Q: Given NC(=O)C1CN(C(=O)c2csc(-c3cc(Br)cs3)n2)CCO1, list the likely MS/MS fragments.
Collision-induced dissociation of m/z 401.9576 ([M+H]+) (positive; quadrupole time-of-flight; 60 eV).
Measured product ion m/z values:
             m/z (Th)    Relative intensity
             164.9710                     5
             199.9168                   100
             243.8892                    20
             271.8839                    30
             289.8944                     2
